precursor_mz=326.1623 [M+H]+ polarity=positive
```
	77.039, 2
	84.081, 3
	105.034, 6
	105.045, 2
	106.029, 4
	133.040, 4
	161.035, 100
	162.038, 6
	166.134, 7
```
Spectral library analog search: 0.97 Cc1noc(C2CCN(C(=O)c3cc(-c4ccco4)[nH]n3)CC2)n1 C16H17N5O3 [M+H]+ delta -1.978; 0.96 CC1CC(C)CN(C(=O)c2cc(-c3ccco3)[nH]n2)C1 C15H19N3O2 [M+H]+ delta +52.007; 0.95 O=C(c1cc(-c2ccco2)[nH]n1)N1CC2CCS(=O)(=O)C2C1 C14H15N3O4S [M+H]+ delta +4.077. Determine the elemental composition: C17H19N5O2. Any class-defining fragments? 84.081 = tetrahydropyridinium (piperidine type). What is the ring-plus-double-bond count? 11. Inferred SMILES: c1[nH]nc(C)c1C1CCN(C(=O)c2cc(-c3ccco3)[nH]n2)CC1. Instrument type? Bruker timsTOF Pro 2. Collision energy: 40 eV. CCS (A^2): 183.7.
